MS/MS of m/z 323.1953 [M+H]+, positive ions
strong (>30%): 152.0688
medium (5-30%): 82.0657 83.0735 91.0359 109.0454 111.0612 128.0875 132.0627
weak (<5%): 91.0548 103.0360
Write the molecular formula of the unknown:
C15H25F3N2O2
Write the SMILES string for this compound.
C(NC(=O)N1CCC(C(F)(F)F)C1(C)C)C1(CCOC)CC1
Which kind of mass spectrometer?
Bruker timsTOF Pro 2
CE:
60 eV
Collision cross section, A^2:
170.3
